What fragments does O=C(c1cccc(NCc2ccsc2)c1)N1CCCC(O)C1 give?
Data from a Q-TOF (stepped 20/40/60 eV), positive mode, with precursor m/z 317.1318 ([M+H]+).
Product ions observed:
#m/z|intensidade|atribuição
84.081|8|C5H10N+
97.011|100|C5H5S+
128.064|8|
155.073|7|C11H9N+
161.043|8|
188.054|26|C11H10NS+
216.049|95|C12H10NOS+
218.045|6|
317.132|66|C17H21N2O2S+
CCS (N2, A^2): 172.0
